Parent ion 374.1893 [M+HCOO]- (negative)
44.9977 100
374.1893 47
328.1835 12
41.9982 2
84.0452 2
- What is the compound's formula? C16H25F2N3O2
- Which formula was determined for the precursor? C17H26F2N3O4-
- What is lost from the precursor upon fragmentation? CH2O2 (formic acid from the adduct) to 328.1835
- Detected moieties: amide, urea, piperidine
- What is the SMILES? C1CC1C(=O)N1CCC(NC(=O)NC2CCC(F)(F)CC2)CC1
- Instrument: Orbitrap ID-X, MSn scans merged into one pseudo-MS2
- Collision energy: merged NCE 15/20/40/60
